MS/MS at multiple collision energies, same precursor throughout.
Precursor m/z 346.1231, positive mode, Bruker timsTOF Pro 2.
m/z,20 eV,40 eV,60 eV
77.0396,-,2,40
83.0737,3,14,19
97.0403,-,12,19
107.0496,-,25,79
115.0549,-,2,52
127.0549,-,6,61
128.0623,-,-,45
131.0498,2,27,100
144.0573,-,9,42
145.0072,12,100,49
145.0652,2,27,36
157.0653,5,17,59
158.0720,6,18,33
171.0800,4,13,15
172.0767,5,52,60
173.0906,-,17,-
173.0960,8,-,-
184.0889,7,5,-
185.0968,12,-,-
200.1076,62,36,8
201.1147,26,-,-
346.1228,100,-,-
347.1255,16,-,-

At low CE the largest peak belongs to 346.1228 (C17H20N3O3S+); by high CE, 131.0498 (C9H7O+) is largest.
Precursor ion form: [M+H]+
Formula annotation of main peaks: 200.1076 C13H14NO+, 185.0968 C13H13O+, 172.0767 C11H10NO+, 157.0653 C11H9O+, 145.0652 C10H9O+, 145.0072 C4H5N2O2S+, 144.0573 C5H10N3S+, 131.0498 C9H7O+
From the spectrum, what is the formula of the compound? C17H19N3O3S
Proposed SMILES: Cn1cc(S(=O)(=O)N2CCCC3(C=Cc4ccccc4O3)C2)cn1
